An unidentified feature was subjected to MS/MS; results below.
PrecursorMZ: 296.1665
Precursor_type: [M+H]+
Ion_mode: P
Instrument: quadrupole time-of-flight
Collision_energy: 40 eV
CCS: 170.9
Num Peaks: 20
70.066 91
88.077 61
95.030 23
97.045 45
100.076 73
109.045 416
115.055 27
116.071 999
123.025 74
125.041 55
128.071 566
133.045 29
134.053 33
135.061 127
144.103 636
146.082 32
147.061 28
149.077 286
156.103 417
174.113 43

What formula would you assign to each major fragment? 144.103 C7H14NO2+; 128.071 C6H10NO2+; 116.071 C5H10NO2+
m/z 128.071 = C6H10NO2+
Class-specific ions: 109.045 = fluorobenzyl
Deduce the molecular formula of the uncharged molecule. C16H22FNO3
Moieties: ester; tertiary amine; benzene ring; aryl fluoride
Resolved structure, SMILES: CCOC(=O)CN(C)C1CCOC(c2ccc(F)cc2)C1
